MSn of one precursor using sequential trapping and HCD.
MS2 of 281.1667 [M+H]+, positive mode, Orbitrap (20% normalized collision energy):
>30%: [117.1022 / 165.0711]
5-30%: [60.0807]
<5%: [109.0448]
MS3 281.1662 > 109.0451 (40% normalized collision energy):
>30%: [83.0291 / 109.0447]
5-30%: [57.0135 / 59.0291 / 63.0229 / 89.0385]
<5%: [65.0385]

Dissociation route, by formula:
C15H22FN2O2+ -(C8H16N2O2)-> C7H6F+
Formula: C15H21FN2O2
Smiles: CC(C)NC(=O)CNC1CCCOc2ccc(F)cc21
